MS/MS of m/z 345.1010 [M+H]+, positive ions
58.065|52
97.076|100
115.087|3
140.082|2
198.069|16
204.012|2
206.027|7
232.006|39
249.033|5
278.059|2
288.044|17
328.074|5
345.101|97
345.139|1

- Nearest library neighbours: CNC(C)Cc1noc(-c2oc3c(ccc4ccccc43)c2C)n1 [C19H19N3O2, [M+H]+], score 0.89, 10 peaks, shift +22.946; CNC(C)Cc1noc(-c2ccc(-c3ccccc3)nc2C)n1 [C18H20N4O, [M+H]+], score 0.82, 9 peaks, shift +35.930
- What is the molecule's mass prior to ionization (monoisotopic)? 344.0943
- Provide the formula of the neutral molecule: C16H16N4O3S
- Structure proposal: c12cc(-c3ncc(-c4nc(CC(C)NC)no4)s3)ccc1OCO2
- MS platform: Orbitrap ID-X
- Energy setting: NCE 20
